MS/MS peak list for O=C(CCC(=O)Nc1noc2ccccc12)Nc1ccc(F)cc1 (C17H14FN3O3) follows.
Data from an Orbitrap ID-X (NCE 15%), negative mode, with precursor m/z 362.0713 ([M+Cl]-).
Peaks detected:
tall [> 30 %]: 192.0456 326.0935 [C17H13FN3O3-]
medium [5–30 %]: 133.0400
